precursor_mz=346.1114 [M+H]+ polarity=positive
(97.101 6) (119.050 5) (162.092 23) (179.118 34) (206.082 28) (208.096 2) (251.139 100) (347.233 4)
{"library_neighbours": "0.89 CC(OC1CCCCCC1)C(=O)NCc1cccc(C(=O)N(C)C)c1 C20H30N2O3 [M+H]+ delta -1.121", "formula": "C18H19NO4S", "smiles": "c1cc(C2CC2)ccc1S(=O)(=O)NCC(C(=O)O)c1ccccc1", "instrument": "Bruker timsTOF Pro 2", "collision_energy": "20 eV", "ccs": "266.4"}
